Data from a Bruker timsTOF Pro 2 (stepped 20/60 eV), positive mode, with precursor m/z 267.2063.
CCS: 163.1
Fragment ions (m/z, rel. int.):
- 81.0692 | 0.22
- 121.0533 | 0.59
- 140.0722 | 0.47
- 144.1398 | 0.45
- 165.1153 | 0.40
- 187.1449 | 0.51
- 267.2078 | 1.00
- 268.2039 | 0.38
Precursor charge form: [M+H-NH3]+
Elemental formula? C15H29N3O2
Fragment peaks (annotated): 187.1449 C9H19N2O2+; 165.1153 C10H15NO+; 144.1398 C8H18NO+; 140.0722 C7H10NO2+; 121.0533 C7H7NO+; 81.0692 C6H9+
Elucidated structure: C1CC(CCO)CCN(C(=O)NC2CCC(CN)C2)C1
Name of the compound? N-[3-(aminomethyl)cyclopentyl]-4-(2-hydroxyethyl)azepane-1-carboxamide
